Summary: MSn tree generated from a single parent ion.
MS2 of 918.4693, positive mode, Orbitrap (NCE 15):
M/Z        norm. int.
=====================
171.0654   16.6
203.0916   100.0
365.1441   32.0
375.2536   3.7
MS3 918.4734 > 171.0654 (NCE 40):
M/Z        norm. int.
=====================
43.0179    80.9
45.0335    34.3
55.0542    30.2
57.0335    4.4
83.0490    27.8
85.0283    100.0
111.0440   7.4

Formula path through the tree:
C44H72NO19+ -(C36H61NO15)-> C8H11O4+
Ion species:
[M+NH4]+
State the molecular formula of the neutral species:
C44H68O19
What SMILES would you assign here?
COC1CC(OC2CCC3(C)C(CCC4C3CCC3(C)C(C5=CC(=O)OC5)C(OC(C)=O)CC43O)C2)OC(C)C1OC1OC(COC2OC(CO)C(O)C(O)C2O)C(O)C(O)C1O
Which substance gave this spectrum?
challenge-055
